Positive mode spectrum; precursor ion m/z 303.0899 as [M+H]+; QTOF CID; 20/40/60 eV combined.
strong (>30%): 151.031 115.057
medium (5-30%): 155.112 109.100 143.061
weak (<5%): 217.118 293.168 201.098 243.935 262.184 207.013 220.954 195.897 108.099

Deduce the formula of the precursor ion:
C16H16ClN2O2+
Which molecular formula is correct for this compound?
C16H15ClN2O2
Number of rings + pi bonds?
10
Please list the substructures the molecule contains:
amide; benzene ring; aryl chloride
Output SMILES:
O=C(NC1CCc2cc(Cl)ccc21)c1ncoc1C1CC1
